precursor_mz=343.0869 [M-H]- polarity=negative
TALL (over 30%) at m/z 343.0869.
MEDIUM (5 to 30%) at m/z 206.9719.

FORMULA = C16H16N4O3S
INSTRUMENT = Orbitrap ID-X
COLLISION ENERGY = NCE 20%
